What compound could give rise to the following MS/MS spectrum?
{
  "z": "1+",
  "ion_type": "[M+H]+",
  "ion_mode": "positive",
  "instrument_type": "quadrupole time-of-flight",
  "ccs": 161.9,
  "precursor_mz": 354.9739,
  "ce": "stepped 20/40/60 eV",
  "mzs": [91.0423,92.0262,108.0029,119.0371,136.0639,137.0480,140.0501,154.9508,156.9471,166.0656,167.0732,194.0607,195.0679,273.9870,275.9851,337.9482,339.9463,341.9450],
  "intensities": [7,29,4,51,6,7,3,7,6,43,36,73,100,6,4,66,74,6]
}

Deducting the [M+H]+ adduct from the precursor gives 354.9739 - 1.0073 = 353.9666 Da.
Allowing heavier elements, C13H11BrN2O3S fits at -2.1 ppm (RDBE 9).
Given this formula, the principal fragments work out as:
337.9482 C13H9BrNO3S+, loss of ammonia (H3N)
136.0639 C7H8N2O+, loss of C6H4BrO2S
119.0371 C7H5NO+, loss of C6H7BrNO2S
91.0423 C6H5N+, loss of C7H7BrNO3S
The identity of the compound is NC(=O)c1ccccc1NS(=O)(=O)c1ccccc1Br, formula C13H11BrN2O3S.
